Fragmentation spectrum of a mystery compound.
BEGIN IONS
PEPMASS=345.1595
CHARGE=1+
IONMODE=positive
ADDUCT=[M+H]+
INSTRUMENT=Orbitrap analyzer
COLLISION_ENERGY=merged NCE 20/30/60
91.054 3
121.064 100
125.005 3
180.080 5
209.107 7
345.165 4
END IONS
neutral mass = 344.1525
formula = C22H20N2O2
rdbe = 14
smiles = COc1ccc(CN2C(=O)C(N)c3ccccc3-c3ccccc32)cc1
